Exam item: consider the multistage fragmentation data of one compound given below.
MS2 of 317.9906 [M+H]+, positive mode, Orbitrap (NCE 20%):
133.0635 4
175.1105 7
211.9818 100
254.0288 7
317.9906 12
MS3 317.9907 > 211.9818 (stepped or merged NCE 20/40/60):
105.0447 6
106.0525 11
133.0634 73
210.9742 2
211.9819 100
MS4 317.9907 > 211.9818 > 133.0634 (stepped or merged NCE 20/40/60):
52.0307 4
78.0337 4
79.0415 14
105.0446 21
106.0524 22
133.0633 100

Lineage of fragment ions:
C10H13BrN3O2S+ -(C3H6O2S)-> C7H7BrN3+ -(Br)-> C7H7N3+
FORMULA	C10H12BrN3O2S
SMILES	CC(C)S(=O)(=O)n1c(N)nc2ccc(Br)cc21
NAME	6-bromo-1-(isopropylsulfonyl)-1H-benzimidazol-2-amine
